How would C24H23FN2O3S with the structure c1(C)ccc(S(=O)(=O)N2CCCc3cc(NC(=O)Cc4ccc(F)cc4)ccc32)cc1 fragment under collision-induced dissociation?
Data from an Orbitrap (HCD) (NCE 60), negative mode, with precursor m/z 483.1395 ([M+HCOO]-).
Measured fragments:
>30% at m/z 155.017 [C7H7O2S-].
5-30% at m/z 63.962 [O2S-]	91.055 [C7H7-].
<5% at m/z 44.998	107.050.
